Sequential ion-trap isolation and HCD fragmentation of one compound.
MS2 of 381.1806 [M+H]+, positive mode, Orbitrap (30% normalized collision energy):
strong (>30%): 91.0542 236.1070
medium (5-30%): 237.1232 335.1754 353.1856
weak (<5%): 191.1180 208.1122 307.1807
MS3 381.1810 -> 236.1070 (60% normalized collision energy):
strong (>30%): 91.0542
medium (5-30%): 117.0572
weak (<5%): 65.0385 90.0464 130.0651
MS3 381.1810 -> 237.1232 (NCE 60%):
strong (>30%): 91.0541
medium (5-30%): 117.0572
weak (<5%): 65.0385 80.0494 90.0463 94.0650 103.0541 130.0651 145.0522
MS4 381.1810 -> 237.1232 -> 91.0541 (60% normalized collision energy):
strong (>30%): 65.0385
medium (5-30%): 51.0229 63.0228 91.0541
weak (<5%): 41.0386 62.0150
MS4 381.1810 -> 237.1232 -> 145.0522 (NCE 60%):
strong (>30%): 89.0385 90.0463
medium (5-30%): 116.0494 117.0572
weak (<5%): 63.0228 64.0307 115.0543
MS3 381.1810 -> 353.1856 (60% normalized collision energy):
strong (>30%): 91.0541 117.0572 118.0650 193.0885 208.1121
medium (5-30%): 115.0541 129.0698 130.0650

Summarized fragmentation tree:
C22H25N2O4+ -(C6H11NO3)-> C16H14NO+
C22H25N2O4+ -(CO)-> C21H25N2O3+
FORMULA	C22H24N2O4
SMILES	CC(C)C(NC(=O)Cn1ccc2cc(OCc3ccccc3)ccc21)C(=O)O
